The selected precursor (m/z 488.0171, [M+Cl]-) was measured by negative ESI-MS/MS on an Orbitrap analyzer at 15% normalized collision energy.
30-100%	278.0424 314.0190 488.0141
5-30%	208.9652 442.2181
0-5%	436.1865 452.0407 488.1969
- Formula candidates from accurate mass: C13H11F4N7O5S (-0.3 ppm), C12H22Cl2N3O9P (+1.4 ppm), C13H18Cl2N7O5P (-1.6 ppm), C18H13F6NO4S (+1.7 ppm), C11H17ClF5NO10 (+3.5 ppm); 183 CHNOPSFCl formulas within 5 ppm
- Molecular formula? C18H13F6NO4S
- Precursor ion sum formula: C18H13ClF6NO4S-
- Name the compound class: Diphenylethers
- In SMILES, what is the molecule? N#Cc1c(Oc2cccc(OS(=O)(=O)CCCC(F)(F)F)c2)cccc1C(F)(F)F
- Best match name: BAY 59-3074
